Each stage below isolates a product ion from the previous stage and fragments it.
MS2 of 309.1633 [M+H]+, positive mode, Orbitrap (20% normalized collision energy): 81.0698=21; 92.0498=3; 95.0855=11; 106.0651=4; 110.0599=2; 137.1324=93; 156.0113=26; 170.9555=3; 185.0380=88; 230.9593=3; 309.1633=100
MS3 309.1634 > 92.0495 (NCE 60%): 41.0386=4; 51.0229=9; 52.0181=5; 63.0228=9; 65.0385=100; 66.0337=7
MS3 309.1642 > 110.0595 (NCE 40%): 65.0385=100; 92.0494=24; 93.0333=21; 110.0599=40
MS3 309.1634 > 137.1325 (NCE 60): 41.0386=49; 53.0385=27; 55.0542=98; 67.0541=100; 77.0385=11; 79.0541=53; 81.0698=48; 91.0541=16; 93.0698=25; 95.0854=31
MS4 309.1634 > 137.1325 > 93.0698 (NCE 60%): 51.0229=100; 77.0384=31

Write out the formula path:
C16H25N2O2S+ -(C10H19NO2S)-> C6H6N+
C16H25N2O2S+ -(C6H8N2O2S)-> C10H17+ -(C3H8)-> C7H9+
Q: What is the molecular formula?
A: C16H24N2O2S
Q: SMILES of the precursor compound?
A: CC1(C)CC2CC(C)(CN2S(=O)(=O)c2cccc(N)c2)C1
